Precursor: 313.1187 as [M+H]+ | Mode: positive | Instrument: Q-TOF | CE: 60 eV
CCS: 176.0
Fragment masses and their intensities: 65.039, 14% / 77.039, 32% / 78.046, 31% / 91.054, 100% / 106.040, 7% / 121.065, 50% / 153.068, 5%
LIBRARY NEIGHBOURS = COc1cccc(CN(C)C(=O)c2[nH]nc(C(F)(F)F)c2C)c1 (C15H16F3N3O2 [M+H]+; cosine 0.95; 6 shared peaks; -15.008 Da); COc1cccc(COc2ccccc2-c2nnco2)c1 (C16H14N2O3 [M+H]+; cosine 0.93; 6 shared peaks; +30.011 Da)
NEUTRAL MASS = 312.1110
FORMULA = C17H16N2O4
FRAGMENTS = 121.065 C8H9O+, 106.040 C7H6O+, 91.054 C7H7+, 78.046 C6H6+, 77.039 C6H5+, 65.039 C5H5+
RDBE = 11
CLASS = Benzoxazoles
SMILES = COc1cccc(CNC(=O)Cn2c(=O)oc3ccccc32)c1
